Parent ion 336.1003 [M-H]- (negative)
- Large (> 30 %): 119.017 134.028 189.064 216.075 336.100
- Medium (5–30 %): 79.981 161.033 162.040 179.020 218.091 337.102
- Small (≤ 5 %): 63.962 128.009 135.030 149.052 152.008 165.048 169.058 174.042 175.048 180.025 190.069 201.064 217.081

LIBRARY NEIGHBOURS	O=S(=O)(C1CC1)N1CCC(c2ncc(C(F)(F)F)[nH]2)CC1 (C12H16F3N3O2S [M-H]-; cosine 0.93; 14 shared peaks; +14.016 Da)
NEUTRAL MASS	337.1072
CANDIDATE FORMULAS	C13H18F3N3O2S (+1.2 ppm), C12H17F2N3O6 (-2.9 ppm), C9H20N7O3PS (-3.0 ppm), C9H17FN7O4P (+3.6 ppm), C18H15N3O4 (+3.9 ppm); 69 CHNOPSFCl formulas within 10 ppm
FORMULA	C13H18F3N3O2S
FRAGMENTS	189.064 C8H8F3N2-; 134.028 C4H8NO2S-; 119.017 C4H7O2S-
NAME	1-[(1-methylcyclopropyl)sulfonyl]-4-[5-(trifluoromethyl)-1H-imidazol-2-yl]piperidine
SMILES	CC1(S(=O)(=O)N2CCC(c3ncc(C(F)(F)F)[nH]3)CC2)CC1
INSTRUMENT	Bruker timsTOF Pro 2
COLLISION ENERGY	40 eV
CCS	170.2
